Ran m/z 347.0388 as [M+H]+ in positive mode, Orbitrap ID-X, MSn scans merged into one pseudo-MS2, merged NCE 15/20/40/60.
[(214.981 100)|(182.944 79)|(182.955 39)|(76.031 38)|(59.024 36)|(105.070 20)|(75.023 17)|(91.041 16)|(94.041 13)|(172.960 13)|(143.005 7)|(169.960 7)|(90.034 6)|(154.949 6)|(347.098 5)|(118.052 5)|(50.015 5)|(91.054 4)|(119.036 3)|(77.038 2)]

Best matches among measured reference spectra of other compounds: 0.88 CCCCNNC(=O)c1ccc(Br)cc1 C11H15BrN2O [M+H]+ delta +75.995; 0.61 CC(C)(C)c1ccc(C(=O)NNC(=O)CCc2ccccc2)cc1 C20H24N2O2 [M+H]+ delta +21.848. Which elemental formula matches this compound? C16H15BrN2O2. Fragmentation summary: 214.981 C7H8BrN2O+, 182.955 C6H4BrN2+, 182.944 C7H4BrO+. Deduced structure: O=C(CCc1ccccc1)NNC(=O)c1ccccc1Br.
